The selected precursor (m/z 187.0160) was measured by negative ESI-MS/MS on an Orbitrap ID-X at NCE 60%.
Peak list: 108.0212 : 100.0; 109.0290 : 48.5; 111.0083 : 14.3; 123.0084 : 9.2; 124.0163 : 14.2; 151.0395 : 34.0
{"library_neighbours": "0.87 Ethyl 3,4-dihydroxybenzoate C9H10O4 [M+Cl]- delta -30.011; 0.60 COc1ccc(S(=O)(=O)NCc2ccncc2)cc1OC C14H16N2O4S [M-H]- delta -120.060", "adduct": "[M+Cl]-", "formula": "C8H8O3", "fragments": "151.0395 C8H7O3-, 109.0290 C6H5O2-, 108.0212 C6H4O2-", "neutral_losses": "ClH (hydrogen chloride) to 151.0395", "smiles": "CC(=O)c1ccc(O)c(O)c1", "name": "3',4'-Dihydroxyacetophenone", "main_family": "Pinaceae"}
